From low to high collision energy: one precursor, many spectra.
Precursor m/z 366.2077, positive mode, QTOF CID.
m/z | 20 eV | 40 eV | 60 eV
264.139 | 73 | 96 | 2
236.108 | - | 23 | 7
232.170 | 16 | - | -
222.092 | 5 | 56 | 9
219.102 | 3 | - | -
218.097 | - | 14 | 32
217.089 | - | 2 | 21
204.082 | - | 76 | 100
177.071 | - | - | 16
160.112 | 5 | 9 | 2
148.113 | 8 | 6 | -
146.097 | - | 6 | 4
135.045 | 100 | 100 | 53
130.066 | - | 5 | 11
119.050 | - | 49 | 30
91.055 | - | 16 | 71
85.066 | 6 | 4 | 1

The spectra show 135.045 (C8H7O2+) as the strongest signal at low energy, with 204.082 (C15H10N+) taking its place at high energy.
Which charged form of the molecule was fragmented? [M+H]+. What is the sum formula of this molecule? C23H27NO3. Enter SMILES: CC1CCN(C(=O)c2ccccc2COC2CCOCC2)c2ccccc21. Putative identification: 4-methyl-1-{2-[(oxan-4-yloxy)methyl]benzoyl}-1,2,3,4-tetrahydroquinoline.
